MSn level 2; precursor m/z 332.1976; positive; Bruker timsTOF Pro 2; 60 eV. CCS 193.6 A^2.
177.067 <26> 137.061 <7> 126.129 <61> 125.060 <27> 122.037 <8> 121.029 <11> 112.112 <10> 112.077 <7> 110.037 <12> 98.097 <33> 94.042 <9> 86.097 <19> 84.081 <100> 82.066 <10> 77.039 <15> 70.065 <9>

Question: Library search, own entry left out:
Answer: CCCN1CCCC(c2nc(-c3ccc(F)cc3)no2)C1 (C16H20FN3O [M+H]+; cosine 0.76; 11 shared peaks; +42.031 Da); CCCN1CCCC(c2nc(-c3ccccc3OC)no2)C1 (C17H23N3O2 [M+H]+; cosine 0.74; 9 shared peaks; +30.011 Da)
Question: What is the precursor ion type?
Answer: [M+H]+
Question: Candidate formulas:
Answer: C9H27FN7O3P (+1.9 ppm), C18H25N3O3 (+2.2 ppm), C13H26ClN7O (+4.8 ppm), C16H22FN7 (-5.3 ppm); 24 CHNOPSFCl formulas within 10 ppm
Question: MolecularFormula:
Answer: C18H25N3O3
Question: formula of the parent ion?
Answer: C18H26N3O3+
Question: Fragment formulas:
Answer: 177.067 C9H9N2O2+; 126.129 C8H16N+; 125.060 C7H9O2+; 121.029 C7H5O2+; 98.097 C6H12N+; 86.097 C5H12N+; 84.081 C5H10N+; 77.039 C6H5+
Question: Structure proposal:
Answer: CCCN1CCCC(c2nc(-c3ccc(OC)c(OC)c3)no2)C1
Question: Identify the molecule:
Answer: 3-[3-(3,4-dimethoxyphenyl)-1,2,4-oxadiazol-5-yl]-1-propylpiperidine
